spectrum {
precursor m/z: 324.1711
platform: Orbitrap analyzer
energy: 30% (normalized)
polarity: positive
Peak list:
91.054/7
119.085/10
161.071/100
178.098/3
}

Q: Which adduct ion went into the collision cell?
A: [M+H]+
Q: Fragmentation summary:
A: 161.071 C9H9N2O+; 119.085 C9H11+; 91.054 C7H7+
Q: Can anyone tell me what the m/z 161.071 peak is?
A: C9H9N2O+
Q: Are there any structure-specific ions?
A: 91.054 = benzyl/tropylium
Q: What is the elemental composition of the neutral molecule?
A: C19H21N3O2
Q: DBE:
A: 11
Q: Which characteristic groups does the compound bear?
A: amide, benzene ring, furan, pyrazole
Q: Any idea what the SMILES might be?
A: CCC(C(=O)NCc1cc(-c2ccco2)n(C)n1)c1ccccc1
